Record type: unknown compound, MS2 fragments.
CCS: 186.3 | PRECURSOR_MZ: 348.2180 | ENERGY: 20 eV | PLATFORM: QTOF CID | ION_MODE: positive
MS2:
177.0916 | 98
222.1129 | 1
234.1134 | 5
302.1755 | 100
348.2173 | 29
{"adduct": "[M+H]+", "formula": "C20H29NO4", "smiles": "CCOC1CC(CCNC(=O)C(C)(C)c2ccc3c(c2)OCCO3)C1"}
